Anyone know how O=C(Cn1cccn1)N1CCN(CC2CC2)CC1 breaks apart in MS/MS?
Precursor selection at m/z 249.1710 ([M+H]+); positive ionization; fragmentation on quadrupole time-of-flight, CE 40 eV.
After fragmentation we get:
mz,intensity
81.0449,100
85.0763,18
87.0918,41
99.0918,37
109.0402,18
135.0922,17
152.0810,15
195.1241,10
CCS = 152.7
